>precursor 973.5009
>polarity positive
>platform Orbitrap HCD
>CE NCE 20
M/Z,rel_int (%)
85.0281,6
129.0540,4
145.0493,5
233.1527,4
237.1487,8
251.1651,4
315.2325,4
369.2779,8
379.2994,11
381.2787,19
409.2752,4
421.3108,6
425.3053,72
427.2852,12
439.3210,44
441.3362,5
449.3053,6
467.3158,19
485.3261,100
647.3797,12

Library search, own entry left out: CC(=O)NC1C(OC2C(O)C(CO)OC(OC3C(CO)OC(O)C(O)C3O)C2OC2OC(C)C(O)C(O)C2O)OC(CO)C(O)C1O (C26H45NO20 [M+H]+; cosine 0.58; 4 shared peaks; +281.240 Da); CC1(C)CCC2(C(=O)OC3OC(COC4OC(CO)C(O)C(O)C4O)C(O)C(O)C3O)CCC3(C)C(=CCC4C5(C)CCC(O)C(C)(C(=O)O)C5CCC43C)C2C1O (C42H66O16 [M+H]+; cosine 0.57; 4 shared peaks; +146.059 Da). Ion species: [M+H]+. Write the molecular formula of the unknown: C48H76O20. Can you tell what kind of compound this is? Steroids and steroid derivatives. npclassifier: Terpenoids > Triterpenoids > Lupane triterpenoids. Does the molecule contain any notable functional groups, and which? carboxylic acid; ester; alcohol; glycoside; steroid-type tetracycle. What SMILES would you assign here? C=C(C)C1CCC2(C(=O)OC3OC(COC4OC(CO)C(OC5OC(C)C(O)C(O)C5O)C(O)C4O)C(O)C(O)C3O)CCC3(C)C(CC(O)C4C5(C)C(CC(=O)O)OC(C)(C)C5CCC43C)C12. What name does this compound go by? Isochiisanoside. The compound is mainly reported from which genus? Eleutherococcus.
